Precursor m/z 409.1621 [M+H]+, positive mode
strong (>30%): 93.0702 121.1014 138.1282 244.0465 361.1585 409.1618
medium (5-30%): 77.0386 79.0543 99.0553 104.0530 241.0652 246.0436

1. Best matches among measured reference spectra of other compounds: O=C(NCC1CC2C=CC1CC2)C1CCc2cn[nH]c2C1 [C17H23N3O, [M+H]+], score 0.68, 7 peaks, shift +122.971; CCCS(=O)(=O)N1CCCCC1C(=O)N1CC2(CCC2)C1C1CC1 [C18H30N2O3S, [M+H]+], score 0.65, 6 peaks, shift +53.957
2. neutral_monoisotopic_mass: 408.1541
3. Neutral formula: C20H28N2O3S2
4. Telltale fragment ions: 77.0386 = phenyl
5. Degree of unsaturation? 8
6. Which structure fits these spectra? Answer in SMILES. N(C(CCSC)C(=O)NCC1CC2CC1C1CC21)S(=O)(=O)c1ccccc1
7. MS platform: Bruker timsTOF Pro 2
8. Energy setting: 20/40/60 eV combined
9. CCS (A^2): 198.7
